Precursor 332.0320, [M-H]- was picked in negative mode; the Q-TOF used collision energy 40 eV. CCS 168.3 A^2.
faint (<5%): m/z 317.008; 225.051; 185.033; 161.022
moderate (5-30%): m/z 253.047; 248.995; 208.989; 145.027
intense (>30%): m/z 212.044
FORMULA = C12H10F3N3O3S
GROUPS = methoxy, sulfonamide, benzene ring, pyrimidine, trifluoromethyl
SMILES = COc1cnc(NS(=O)(=O)c2ccc(C(F)(F)F)cc2)nc1
